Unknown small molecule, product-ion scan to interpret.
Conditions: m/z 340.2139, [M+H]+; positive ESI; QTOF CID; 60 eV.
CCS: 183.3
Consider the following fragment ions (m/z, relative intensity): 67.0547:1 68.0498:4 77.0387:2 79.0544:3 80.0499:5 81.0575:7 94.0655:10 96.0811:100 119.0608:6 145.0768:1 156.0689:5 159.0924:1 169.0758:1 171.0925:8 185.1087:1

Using [M+H]+, the arithmetic 340.2139 - 1.0073 gives 339.2066 Da for M.
21 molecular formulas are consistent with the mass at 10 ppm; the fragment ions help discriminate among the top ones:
C16H26FN5O2 -1.3 ppm, 93%
C19H25N5O +2.1 ppm, 100%
C17H30N3O2P -2.8 ppm, 93%
C18H30ClN3O -3.3 ppm, 88%
C16H29N5OS -7.8 ppm, 90%
The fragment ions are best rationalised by C19H25N5O (delta +2.1 ppm, RDBE 10).
The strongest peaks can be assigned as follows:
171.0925 C11H11N2+, loss of C8H15N3O
119.0608 C7H7N2+, loss of C12H19N3O
96.0811 C6H10N+, loss of C13H16N4O
94.0655 C6H8N+, loss of C13H18N4O
81.0575 C5H7N+, loss of C14H19N4O
Taken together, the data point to CCCCc1noc(CN2CCC(c3nc4ccccc4[nH]3)CC2)n1 (C19H25N5O).
